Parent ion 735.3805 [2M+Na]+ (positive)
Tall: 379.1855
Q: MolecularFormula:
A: C18H24N6O2
Q: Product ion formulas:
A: 379.1855 C18H24N6NaO2+
Q: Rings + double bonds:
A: 10
Q: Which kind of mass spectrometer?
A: Bruker timsTOF Pro 2
Q: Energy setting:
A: 40 eV
Q: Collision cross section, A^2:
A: 268.0
